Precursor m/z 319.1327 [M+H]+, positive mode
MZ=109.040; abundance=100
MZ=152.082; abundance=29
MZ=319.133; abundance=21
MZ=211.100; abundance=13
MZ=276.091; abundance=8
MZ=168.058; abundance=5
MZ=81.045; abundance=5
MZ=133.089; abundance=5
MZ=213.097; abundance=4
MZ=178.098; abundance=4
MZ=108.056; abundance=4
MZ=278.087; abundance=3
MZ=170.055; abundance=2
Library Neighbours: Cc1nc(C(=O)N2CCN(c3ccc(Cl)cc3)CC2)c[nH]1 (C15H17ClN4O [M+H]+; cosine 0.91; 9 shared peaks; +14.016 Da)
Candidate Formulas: C16H19ClN4O (+2.2 ppm), C14H24ClN2O2P (-3.0 ppm), C15H24Cl2N2O (-3.6 ppm), C17H14N6O (+7.9 ppm); 56 CHNOPSFCl formulas within 10 ppm
Formula: C16H19ClN4O
Rdbe: 9
Smiles: Cc1[nH]cnc1C(=O)N1CCN(c2cccc(Cl)c2C)CC1
Instrument: Bruker timsTOF Pro 2
Collision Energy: stepped 20/40/60 eV
Ccs: 177.1
